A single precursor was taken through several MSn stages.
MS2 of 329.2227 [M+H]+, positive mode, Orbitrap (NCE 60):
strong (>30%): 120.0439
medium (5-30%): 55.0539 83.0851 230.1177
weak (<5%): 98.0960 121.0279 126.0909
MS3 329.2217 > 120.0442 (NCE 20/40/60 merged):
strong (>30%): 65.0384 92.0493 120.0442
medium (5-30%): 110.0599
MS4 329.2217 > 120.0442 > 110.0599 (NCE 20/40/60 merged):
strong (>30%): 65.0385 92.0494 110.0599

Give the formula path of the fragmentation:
C20H29N2O2+ -(C13H23NO)-> C7H6NO+
What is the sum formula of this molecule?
C20H28N2O2
Structure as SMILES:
O=C(Nc1ccc(C(=O)N2CCCCCC2)cc1)C1CCCCC1
